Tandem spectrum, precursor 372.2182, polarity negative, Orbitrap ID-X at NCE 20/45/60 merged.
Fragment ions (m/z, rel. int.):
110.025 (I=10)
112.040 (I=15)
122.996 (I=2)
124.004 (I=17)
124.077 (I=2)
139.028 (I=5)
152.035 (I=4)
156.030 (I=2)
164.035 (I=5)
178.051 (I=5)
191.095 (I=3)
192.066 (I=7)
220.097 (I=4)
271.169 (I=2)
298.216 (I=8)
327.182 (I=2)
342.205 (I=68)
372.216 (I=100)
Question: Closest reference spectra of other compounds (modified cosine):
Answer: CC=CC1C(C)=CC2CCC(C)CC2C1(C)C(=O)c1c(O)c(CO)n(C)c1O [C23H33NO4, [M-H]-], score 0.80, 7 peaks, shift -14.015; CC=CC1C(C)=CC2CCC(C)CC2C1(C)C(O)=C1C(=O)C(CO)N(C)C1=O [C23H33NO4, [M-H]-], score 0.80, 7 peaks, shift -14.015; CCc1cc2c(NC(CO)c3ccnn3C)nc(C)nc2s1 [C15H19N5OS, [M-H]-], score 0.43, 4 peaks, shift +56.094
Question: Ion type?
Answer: [M-H]-
Question: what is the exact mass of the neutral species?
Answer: 373.2253
Question: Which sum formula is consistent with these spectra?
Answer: C22H31NO4
Question: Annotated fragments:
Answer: 192.066 C10H10NO3-, 139.028 C6H5NO3-, 124.004 C5H2NO3-, 112.040 C5H6NO2-, 110.025 C5H4NO2-
Question: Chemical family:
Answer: Organoheterocyclic compounds / Pyrrolidines
Question: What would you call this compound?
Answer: Equisetin
Question: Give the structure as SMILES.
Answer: CC=CC1C=CC2CC(C)CCC2C1(C)C(O)=C1C(=O)C(CO)N(C)C1=O
